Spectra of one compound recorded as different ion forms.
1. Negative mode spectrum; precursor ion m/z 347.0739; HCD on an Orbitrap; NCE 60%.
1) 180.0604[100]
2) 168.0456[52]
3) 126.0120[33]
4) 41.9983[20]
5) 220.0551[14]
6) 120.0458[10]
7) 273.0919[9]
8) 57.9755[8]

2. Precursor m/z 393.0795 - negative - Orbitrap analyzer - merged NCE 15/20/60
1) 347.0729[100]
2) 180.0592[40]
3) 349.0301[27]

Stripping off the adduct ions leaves 348.0812 from 347.0739 as [M-H]-; 348.0813 from 393.0795 as [M+HCOO]-.
1. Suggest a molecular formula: C16H17ClN4OS
2. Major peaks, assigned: from the [M-H]- precursor, 220.0551 C10H10N3OS-, 180.0604 C8H10N3S-, 126.0120 C6H5ClN-, 120.0458 C7H6NO-, 41.9983 CNO-
3. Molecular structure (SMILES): O=C(CSc1ccc(N2CCCC2)nn1)Nc1ccc(Cl)cc1
4. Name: N~1~-(4-CHLOROPHENYL)-2-{[6-(1-PYRROLIDINYL)-3-PYRIDAZINYL]SULFANYL}ACETAMIDE
